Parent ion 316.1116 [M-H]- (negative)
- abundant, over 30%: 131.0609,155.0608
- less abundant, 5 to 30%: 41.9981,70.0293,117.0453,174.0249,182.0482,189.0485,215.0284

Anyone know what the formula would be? C16H19N3O2S. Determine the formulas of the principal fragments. 189.0485 C10H9N2S-, 174.0249 C9H6N2S-, 41.9981 CNO-. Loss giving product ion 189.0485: C6H9NO2. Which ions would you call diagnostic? 41.9981 = cyanate. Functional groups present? alcohol, urea, pyridine, pyrrolidine, thiophene. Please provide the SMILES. Cc1ccc(-c2ncccc2NC(=O)N2CCCC2CO)s1. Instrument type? Orbitrap ID-X. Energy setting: NCE 60.
